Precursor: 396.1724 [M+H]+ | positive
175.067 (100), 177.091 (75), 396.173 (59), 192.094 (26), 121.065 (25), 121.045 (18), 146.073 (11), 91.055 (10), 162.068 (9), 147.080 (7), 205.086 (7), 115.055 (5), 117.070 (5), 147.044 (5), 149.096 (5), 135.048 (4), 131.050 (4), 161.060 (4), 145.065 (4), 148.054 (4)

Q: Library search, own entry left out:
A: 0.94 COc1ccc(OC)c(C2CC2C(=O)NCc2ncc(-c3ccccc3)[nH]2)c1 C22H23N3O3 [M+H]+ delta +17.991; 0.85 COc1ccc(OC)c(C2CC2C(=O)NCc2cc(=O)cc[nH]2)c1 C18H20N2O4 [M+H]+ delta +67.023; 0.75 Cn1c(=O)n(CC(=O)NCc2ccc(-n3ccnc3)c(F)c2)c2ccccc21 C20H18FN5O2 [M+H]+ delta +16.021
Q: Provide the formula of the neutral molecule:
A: C22H22FN3O3
Q: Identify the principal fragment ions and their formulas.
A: 192.094 C10H11FN3+, 177.091 C11H13O2+, 175.067 C10H8FN2+
Q: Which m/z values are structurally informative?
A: 91.055 = benzyl/tropylium
Q: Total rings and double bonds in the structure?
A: 13
Q: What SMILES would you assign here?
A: COc1ccc(OC)c(C2CC2C(=O)NCc2nc(-c3ccc(F)cc3)c[nH]2)c1
Q: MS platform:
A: Bruker timsTOF Pro 2
Q: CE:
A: stepped 20/40/60 eV
Q: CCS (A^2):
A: 204.1
